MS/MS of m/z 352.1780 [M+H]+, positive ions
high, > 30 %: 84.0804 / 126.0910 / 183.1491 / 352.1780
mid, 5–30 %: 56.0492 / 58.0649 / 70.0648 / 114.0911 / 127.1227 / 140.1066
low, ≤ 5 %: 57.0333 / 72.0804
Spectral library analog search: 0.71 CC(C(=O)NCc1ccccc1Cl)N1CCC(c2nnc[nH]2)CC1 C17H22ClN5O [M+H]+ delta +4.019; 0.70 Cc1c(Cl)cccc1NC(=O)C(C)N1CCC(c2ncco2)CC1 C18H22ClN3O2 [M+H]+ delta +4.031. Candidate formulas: C14H24F3N5S (+0.8 ppm), C16H30FNO2S2 (+1.5 ppm), C18H26ClN3O2 (-1.8 ppm), C11H23ClFN9O (+2.6 ppm); 20 CHNOPSFCl formulas within 5 ppm. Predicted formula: C18H26ClN3O2. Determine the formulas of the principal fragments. 183.1491 C10H19N2O+; 127.1227 C7H15N2+; 126.0910 C7H12NO+; 84.0804 C5H10N+; 58.0649 C3H8N+. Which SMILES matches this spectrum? CCC(=O)N1CCCN(C(C)C(=O)Nc2cccc(Cl)c2C)CC1. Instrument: Orbitrap ID-X. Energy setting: stepped or merged NCE 15/20/30/60.
